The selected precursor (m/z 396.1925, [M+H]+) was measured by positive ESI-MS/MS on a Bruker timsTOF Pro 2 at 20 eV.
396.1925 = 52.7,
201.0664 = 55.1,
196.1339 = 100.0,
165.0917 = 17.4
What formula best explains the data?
C22H25N3O4
Parent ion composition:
C22H26N3O4+
Groups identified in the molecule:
amide; methoxy; benzene ring; pyrimidine
Molecular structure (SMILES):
COc1ccc(CCN(C)C(=O)CCc2nc3ccccc3c(=O)[nH]2)cc1OC
Compound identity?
N-[2-(3,4-dimethoxyphenyl)ethyl]-N-methyl-3-(4-oxo-3,4-dihydroquinazolin-2-yl)propanamide
